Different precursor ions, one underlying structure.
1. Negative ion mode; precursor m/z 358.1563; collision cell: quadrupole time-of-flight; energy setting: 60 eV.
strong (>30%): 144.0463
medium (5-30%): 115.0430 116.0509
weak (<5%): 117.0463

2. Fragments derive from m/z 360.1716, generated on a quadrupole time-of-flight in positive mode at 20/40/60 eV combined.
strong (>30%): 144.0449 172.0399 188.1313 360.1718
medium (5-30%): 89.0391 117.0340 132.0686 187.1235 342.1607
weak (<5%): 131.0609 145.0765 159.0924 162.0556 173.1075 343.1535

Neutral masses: 359.1636 from 358.1563 as [M-H]-, 359.1643 from 360.1716 as [M+H]+.
FORMULA: C22H21N3O2
FRAGMENTS: from the [M-H]- precursor, 144.0463 C9H6NO-, 116.0509 C8H6N-, 115.0430 C8H5N-
SMILES: O=C(c1cc2ccccc2c(=O)[nH]1)N1CC2CCCCN2c2ccccc21
